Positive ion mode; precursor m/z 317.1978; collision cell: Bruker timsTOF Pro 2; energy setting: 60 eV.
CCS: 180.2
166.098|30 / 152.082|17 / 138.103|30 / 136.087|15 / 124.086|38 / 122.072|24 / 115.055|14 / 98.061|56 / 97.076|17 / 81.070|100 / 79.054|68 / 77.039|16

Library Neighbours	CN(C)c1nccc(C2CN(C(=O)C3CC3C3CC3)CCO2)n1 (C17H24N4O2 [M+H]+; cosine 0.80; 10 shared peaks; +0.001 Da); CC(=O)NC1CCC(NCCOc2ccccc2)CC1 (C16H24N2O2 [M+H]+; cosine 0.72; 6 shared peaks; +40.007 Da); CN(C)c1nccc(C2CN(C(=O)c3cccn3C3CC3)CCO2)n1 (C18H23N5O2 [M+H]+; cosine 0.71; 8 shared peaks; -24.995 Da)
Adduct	[M+H]+
Candidate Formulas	C17H24N4O2 (+1.9 ppm), C12H25ClN8 (+4.6 ppm), C11H26F2N4O4 (-5.3 ppm), C16H28O6 (+6.1 ppm), C12H22F2N8 (-9.6 ppm); 18 CHNOPSFCl formulas within 10 ppm
Formula	C17H24N4O2
Smiles	C1C(c2ccnc(N(C)C)n2)OCCN1C(=O)C1CC=CCC1
